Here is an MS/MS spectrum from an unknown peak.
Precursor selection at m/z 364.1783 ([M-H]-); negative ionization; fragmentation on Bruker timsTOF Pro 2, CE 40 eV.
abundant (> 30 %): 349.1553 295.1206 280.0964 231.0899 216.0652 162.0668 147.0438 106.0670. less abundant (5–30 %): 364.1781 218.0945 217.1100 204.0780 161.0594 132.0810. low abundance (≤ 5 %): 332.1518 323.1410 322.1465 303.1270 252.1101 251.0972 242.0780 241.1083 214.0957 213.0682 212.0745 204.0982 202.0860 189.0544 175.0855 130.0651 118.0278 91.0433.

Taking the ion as [M-H]-, the neutral mass is 364.1783 + 1.0073 = 365.1856 Da.
Exam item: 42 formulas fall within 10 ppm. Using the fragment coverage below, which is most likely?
C11H25FN9O2P +0.8 ppm, 92%
C20H23N5O2 +1.1 ppm, 96%
C15H26F3N5S -1.4 ppm, 93%
C17H27ClF3N3 +2.8 ppm, 95%
C15H24ClN9 +3.4 ppm, 95%
The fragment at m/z 332.1518 argues against C15H24ClN9, since only C20H23N5O2 gives a fit, namely C19H18N5O-.
Going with C20H23N5O2 here - most fragments fit it, +1.1 ppm off, RDBE 12.
Candidate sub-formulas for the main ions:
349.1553 C19H19N5O2-, loss of a methyl radical (CH3)
231.0899 C11H11N4O2-, loss of C9H11N
216.0652 C10H8N4O2-, loss of C10H14N
162.0668 C8H8N3O-, loss of C12H14N2O
106.0670 C7H8N-, loss of C13H14N4O2
Annotated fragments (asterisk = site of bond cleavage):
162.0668 *c1cc(C)nc2c1c(=O)[nH]n2C
106.0670 *N(*)c1cccc(C)c1
Confirmed: Cc1cccc(N2CCN(C(=O)c3cc(C)nc4c3c(=O)[nH]n4C)CC2)c1 (C20H23N5O2).
